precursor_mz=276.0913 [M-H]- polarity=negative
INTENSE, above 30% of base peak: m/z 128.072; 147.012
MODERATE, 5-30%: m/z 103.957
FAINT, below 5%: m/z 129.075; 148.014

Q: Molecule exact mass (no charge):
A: 277.0984
Q: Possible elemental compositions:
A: C11H19NO5S (+0.7 ppm), C10H17FN3O3P (-2.1 ppm), C12H20FNOS2 (+5.6 ppm), C7H10F3N9 (-9.2 ppm), C15H19NS2 (+9.7 ppm); 26 CHNOPSFCl formulas within 10 ppm
Q: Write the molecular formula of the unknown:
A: C11H19NO5S
Q: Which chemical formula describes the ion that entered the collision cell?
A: C11H18NO5S-
Q: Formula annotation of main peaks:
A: 147.012 C5H7O3S-, 128.072 C6H10NO2-, 103.957 C2O3S-
Q: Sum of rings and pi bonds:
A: 3
Q: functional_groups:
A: carboxylic acid, amide, sulfone
Q: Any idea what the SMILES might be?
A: CC(C)S(=O)(=O)CC(=O)NC1(C(=O)O)CCCC1
Q: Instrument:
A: Bruker timsTOF Pro 2
Q: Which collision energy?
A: 40 eV
Q: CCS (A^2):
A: 164.2
